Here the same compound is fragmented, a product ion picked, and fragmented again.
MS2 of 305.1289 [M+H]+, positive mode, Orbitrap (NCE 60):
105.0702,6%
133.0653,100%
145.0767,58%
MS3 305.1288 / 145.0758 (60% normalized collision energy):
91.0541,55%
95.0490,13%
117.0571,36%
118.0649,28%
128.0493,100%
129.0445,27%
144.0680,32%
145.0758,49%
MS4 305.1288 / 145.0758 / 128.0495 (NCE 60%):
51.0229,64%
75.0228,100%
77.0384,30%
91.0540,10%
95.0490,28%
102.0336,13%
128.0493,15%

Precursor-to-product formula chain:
C19H17N2O2+, minus C10H8O2 gives C9H9N2+, minus H3N gives C9H6N+
1. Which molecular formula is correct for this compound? C19H16N2O2
2. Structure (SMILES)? c1cc2c(cc1CC(=O)Nc1cccc3cccnc13)CCO2
